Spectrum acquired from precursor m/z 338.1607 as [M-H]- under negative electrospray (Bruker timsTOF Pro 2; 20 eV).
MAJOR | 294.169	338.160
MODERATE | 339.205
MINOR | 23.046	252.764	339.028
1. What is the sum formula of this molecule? C17H25NO6
2. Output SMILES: C(C)(OCC1CCCCO1)C(=O)N(C)Cc1cc(C(=O)O)c(C)o1
